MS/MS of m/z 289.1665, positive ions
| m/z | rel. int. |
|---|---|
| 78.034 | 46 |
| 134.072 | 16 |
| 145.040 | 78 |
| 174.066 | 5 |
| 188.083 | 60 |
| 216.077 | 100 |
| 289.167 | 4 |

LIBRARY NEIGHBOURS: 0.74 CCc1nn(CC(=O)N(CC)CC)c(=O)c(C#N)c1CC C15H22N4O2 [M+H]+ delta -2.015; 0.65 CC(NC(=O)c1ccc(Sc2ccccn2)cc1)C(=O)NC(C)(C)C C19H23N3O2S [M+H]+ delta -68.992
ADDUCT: [M+H]+
NEUTRAL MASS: 288.1586
CANDIDATE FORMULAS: C15H20N4O2 (+2.1 ppm), C13H25N2O3P (-3.7 ppm), C14H25ClN2O2 (-4.3 ppm), C8H17FN10O (+7.4 ppm); 15 CHNOPSFCl formulas within 10 ppm
FORMULA: C15H20N4O2
FRAGMENTS: 216.077 C11H10N3O2+, 188.083 C10H10N3O+, 174.066 C9H8N3O+, 145.040 C8H5N2O+, 134.072 C7H8N3+, 78.034 C5H4N+
SMILES: CCN(CC)C(=O)CN(C)c1cc(=O)n2ccccc2n1
INSTRUMENT: Bruker timsTOF Pro 2
COLLISION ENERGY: 20/40/60 eV combined
CCS: 167.2
